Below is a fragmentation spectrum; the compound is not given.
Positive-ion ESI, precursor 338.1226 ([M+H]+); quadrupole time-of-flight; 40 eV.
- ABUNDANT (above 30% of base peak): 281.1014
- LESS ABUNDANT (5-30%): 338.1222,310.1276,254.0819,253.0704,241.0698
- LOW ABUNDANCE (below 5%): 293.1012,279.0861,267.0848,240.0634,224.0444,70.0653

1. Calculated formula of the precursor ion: C15H15F3N5O+
2. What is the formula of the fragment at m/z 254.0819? C13H9FN5+
3. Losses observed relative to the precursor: CO (carbon monoxide) to 310.1276, CH3NO (formamide (or NH3 + CO)) to 293.1012
4. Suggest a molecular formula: C15H14F3N5O
5. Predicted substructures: lactam, aniline nitrogen, pyridine, piperazine, pyrimidine, trifluoromethyl
6. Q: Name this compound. 6-methyl-4-[2-(pyridin-3-yl)-6-(trifluoromethyl)pyrimidin-4-yl]piperazin-2-one
7. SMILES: CC1CN(c2cc(C(F)(F)F)nc(-c3cccnc3)n2)CC(=O)N1
